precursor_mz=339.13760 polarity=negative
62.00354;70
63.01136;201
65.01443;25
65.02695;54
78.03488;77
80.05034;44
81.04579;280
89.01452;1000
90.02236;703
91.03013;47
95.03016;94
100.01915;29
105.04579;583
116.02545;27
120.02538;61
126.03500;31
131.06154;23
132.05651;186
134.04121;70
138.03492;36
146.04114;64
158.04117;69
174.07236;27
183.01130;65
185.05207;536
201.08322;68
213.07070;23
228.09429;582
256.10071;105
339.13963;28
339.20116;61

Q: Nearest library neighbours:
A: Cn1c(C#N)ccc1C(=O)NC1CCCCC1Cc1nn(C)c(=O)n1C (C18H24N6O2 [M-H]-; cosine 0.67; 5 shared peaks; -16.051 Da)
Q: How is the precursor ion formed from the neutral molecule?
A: [M-H]-
Q: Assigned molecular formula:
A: C17H17FN6O
Q: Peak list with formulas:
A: 256.10071 C13H11FN5-; 158.04117 C10H5FN-; 134.04121 C8H5FN-; 95.03016 C6H4F-; 81.04579 C4H5N2-; 78.03488 C5H4N-; 63.01136 C4HN-; 62.00354 C4N-
Q: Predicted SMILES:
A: Cn1cc(-c2cn(C(C(=O)NC3CC3)c3ccc(F)cc3)nn2)cn1
Q: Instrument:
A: Orbitrap ID-X, MSn scans merged into one pseudo-MS2
Q: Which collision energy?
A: merged NCE 15/20/40/60
